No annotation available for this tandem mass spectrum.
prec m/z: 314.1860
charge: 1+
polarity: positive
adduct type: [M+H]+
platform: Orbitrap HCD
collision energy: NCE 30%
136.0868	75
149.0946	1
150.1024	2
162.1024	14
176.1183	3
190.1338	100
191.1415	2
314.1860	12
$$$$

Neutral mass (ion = [M+H]+): 314.1860 - 1.0073 = 313.1787 Da.
Of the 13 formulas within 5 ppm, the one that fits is C18H23N3O2 (-1.0 ppm, RDBE 9).
Peak-by-peak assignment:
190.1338 C11H16N3+, loss of C7H8O2
176.1183 C10H14N3+, loss of C8H10O2
162.1024 C9H12N3+, loss of C9H12O2
136.0868 C7H10N3+, loss of C11H14O2
Assign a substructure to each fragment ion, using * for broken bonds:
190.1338 *C1CCN(c2ncc(C)c(C)n2)CC1
Identified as COc1ccc(OC2CCN(c3ncc(C)c(C)n3)CC2)cc1 (molecular formula C18H23N3O2).
